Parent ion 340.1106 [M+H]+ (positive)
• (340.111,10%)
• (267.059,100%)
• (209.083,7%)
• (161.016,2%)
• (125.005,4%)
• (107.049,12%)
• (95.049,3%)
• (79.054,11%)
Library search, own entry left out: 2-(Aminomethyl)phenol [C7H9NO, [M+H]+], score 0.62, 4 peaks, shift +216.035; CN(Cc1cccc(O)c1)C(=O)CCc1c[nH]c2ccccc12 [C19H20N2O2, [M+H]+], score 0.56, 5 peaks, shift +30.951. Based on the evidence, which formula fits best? C18H17N3O2S. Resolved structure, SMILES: CCC(=O)NC(=S)Nc1ccc(-c2nc3cc(C)ccc3o2)cc1. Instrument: Orbitrap ID-X. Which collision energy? merged NCE 15/20/60.
